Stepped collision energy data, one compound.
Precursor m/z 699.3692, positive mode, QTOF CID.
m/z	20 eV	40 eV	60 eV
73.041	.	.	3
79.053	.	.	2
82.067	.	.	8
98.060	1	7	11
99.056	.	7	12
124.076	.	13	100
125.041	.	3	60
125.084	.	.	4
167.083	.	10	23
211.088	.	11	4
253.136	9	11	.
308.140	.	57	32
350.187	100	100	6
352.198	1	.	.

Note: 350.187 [C18H25FN3O3+] is the top peak at low CE, replaced by 124.076 [C7H10NO+] once the energy is high.
1. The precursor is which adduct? [2M+H]+
2. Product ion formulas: 350.187 C18H25FN3O3+, 211.088 C10H12FN2O2+, 124.076 C7H10NO+, 99.056 C4H7N2O+, 98.060 C5H8NO+
3. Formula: C18H24FN3O3
4. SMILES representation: Cc1noc(C)c1C(C)NC(=O)NCc1ccc(OC(C)C)c(F)c1
